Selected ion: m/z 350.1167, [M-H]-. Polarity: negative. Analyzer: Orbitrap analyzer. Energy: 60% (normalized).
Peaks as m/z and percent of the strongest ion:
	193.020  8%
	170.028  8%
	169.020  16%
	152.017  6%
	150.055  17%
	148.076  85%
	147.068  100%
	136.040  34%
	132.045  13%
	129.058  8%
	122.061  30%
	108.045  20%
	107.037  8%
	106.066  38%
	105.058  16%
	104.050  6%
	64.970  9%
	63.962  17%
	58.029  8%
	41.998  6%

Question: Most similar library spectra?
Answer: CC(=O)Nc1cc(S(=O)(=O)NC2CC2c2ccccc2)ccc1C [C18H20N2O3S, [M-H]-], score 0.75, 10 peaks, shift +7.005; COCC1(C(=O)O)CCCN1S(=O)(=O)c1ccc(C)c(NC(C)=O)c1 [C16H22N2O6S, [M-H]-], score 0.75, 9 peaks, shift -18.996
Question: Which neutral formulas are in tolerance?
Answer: C10H24Cl2FN5O3 (-0.1 ppm), C10H22N7O3PS (-0.8 ppm), C16H21N3O4S (-3.7 ppm), C13H22ClF4NO3 (+4.4 ppm); 37 CHNOPSFCl formulas within 5 ppm
Question: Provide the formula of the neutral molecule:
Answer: C16H21N3O4S
Question: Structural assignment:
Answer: CC(=O)Nc1cc(S(=O)(=O)N2CCN(C3CC3)C(=O)C2)ccc1C
